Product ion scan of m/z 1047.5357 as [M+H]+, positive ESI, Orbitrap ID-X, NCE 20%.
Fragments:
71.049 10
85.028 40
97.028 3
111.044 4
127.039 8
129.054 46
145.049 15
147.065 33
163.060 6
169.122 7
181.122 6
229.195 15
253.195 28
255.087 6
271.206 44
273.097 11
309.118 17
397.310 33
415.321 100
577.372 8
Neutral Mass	1046.5298
Precursor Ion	C51H83O22+
Fragments	147.065 C6H11O4+; 129.054 C6H9O3+; 85.028 C4H5O2+
Formula	C51H82O22
Rdbe	11
Groups	alcohol, glycoside, steroid-type tetracycle
Smiles	CC1=C(CCC(C)COC2OC(CO)C(O)C(O)C2O)OC2CC3C4CC=C5CC(OC6OC(CO)C(O)C(OC7OC(CO)C(O)C(O)C7O)C6OC6OC(C)C(O)C(O)C6O)CCC5(C)C4CCC3(C)C12
Name	Pseudoprotogracillin
Reported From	Dioscorea futschauensis
